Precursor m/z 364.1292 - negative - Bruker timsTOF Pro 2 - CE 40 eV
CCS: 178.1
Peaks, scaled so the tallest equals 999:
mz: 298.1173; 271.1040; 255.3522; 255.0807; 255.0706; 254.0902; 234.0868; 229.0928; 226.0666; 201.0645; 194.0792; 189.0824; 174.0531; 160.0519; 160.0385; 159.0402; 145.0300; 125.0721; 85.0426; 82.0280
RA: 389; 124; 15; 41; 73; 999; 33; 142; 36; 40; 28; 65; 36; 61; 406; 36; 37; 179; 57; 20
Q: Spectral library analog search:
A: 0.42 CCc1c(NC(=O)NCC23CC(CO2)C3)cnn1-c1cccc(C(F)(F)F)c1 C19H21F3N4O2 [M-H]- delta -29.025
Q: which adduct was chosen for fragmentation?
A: [M+HCOO]-
Q: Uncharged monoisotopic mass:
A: 319.1308
Q: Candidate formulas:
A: C14H17F4N3O (+0.7 ppm), C7H14F5N9 (+5.5 ppm), C12H17N9S (-5.5 ppm), C18H22ClNO2 (-9.1 ppm), C10H22FNO9 (+9.8 ppm); 44 CHNOPSFCl formulas within 10 ppm
Q: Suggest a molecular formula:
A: C14H17F4N3O
Q: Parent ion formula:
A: C15H18F4N3O3-
Q: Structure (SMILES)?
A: O=C(NCCF)NC1CCN(c2ccccc2C(F)(F)F)C1
